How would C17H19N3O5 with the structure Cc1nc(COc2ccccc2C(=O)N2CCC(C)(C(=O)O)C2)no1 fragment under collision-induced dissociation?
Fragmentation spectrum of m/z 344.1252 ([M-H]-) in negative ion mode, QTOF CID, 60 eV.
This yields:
69.034, 0.060 "C4H5O-" / 93.034, 1.000 "C6H5O-" / 118.029, 0.145 "C7H4NO-" / 136.040, 0.425 "C7H6NO2-" / 148.074, 0.088
Ion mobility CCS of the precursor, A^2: 190.1
